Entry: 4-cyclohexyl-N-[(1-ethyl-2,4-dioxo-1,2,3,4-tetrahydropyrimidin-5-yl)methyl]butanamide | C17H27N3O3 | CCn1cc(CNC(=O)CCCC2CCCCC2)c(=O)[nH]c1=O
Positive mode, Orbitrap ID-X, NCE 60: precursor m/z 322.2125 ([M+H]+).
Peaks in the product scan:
'55.018','35' C3H3O+ | '56.049','18' C3H6N+ | '67.054','9' C5H7+ | '82.065','8' C5H8N+ |
'100.039','17' | '110.060','100' C6H8NO+ | '125.034','7' C5H5N2O2+ | '153.066','26' C7H9N2O2+
